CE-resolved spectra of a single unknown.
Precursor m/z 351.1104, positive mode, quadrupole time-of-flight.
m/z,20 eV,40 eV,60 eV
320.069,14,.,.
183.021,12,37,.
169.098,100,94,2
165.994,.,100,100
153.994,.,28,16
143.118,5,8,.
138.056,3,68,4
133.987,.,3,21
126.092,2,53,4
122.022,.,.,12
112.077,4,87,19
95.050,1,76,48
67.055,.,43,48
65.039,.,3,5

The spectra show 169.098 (C8H13N2O2+) as the strongest signal at low energy, with 165.994 (C5H3F3NS+) taking its place at high energy.
State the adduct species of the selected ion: [M+H]+
What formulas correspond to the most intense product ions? 320.069 C12H13F3N3O2S+, 183.021 C5H6F3N2S+, 169.098 C8H13N2O2+, 165.994 C5H3F3NS+, 153.994 C4H3F3NS+, 138.056 C7H8NO2+, 133.987 C4H2F2NS+, 126.092 C7H12NO+
Give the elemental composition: C13H17F3N4O2S
SMILES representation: CNC(=O)C1CCCC1NC(=O)NCc1nc(C(F)(F)F)cs1
What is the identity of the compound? N-methyl-2-[({[4-(trifluoromethyl)-1,3-thiazol-2-yl]methyl}carbamoyl)amino]cyclopentane-1-carboxamide
